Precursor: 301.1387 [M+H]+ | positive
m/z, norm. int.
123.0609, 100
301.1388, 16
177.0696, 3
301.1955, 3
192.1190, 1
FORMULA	C14H21FN2O2S
FRAGMENTS	123.0609 C8H8F+
SMILES	CCNS(=O)(=O)C1CCN(Cc2ccc(F)cc2C)C1
NAME	N-ethyl-1-[(4-fluoro-2-methylphenyl)methyl]pyrrolidine-3-sulfonamide
INSTRUMENT	Bruker timsTOF Pro 2
COLLISION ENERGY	20 eV
CCS	168.3
